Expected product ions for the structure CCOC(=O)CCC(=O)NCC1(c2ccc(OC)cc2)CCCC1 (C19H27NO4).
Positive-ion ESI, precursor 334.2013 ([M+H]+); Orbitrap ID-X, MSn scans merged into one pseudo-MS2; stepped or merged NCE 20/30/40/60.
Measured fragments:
44.013 (26, CH2NO+), 51.023 (8), 65.038 (7, C5H5+), 72.044 (22, C3H6NO+), 73.028 (6, C3H5O2+), 77.038 (14, C6H5+), 78.046 (50, C6H6+), 91.054 (18, C7H7+), 95.049 (9, C6H7O+), 100.039 (33, C4H6NO2+), 101.023 (14, C4H5O3+), 121.065 (100, C8H9O+), 129.054 (10, C6H9O3+), 189.127 (30, C13H17O+), 288.160 (28, C17H22NO3+), 334.201 (8, C19H28NO4+)
